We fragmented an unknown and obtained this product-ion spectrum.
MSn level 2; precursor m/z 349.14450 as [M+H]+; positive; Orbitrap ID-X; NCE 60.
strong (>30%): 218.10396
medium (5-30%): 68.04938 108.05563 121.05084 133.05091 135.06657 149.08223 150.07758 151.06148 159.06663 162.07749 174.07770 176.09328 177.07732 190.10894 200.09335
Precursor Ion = C15H21N6O2S+
Fragments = 218.10396 C10H12N5O+; 174.07770 C8H8N5+; 121.05084 C5H5N4+
Formula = C15H20N6O2S
Rdbe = 9
Smiles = Cc1nnc2c(N3CCOC(C(=O)N4CCSCC4)C3)nccn12
